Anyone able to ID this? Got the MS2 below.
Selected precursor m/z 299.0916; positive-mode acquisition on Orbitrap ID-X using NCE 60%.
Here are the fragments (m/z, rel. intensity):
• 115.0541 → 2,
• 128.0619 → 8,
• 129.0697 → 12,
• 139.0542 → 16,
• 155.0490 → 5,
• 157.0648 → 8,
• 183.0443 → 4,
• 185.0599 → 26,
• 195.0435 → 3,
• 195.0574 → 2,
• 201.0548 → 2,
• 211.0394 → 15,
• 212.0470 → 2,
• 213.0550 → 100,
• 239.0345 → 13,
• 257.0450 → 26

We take [M+H]+, so the intact neutral weighs 299.0916 - 1.0073 = 298.0843 Da.
Candidates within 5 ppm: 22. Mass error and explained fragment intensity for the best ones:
C8H16FN4O5P +0.3 ppm, 98%
C17H14O5 +0.7 ppm, 99%
C10H14N6O3S -1.6 ppm, 99%
Tie-break: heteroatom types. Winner C17H14O5 (+0.7 ppm, RDBE 11); runner-up C10H14N6O3S needs more element kinds.
Interpretation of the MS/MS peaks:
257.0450 C14H9O5+, loss of propene (C3H6)
239.0345 C14H7O4+, loss of C3H8O
213.0550 C13H9O3+, loss of C4H6O2
211.0394 C13H7O3+, loss of C4H8O2
195.0435 C13H7O2+, loss of C4H8O3
185.0599 C12H9O2+, loss of C5H6O3
183.0443 C12H7O2+, loss of C5H8O3
Substructure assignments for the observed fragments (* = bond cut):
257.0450 *Oc1ccc2c(=O)c3cc(C(=O)O)ccc3oc2c1
239.0345 *c1ccc2c(=O)c3cc(C(=O)O)ccc3oc2c1
213.0550 *Oc1ccc2c(=O)c3cc(*)ccc3oc2c1
211.0394 *Oc1ccc2c(=O)c3cc(*)ccc3oc2c1
Everything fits CC(C)Oc1ccc2c(=O)c3cc(C(=O)O)ccc3oc2c1, a C17H14O5 molecule.
How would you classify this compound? Organoheterocyclic compounds > Benzopyrans > 1-benzopyrans
